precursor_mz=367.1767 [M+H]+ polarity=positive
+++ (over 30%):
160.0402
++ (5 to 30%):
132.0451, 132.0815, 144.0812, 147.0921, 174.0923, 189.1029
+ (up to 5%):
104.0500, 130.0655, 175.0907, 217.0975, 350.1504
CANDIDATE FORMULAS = C20H22N4O3 (+0.6 ppm), C17H26ClF3N2O (+2.3 ppm), C13H19FN10O2 (+4.8 ppm), C13H27N4O6P (+7.1 ppm), C10H25F3N6O3S (+9.1 ppm); 65 CHNOPSFCl formulas within 10 ppm
FORMULA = C20H22N4O3
FRAGMENTS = 189.1029 C11H13N2O+; 174.0923 C11H12NO+; 160.0402 C9H6NO2+; 132.0815 C9H10N+; 132.0451 C8H6NO+
GROUPS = amide, urea, benzene ring
SMILES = CC(=O)Nc1cccc2c1CCN(C(=O)Nc1ccc(C)c(C(N)=O)c1)C2
INSTRUMENT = Bruker timsTOF Pro 2
COLLISION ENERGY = 40 eV
CCS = 181.7
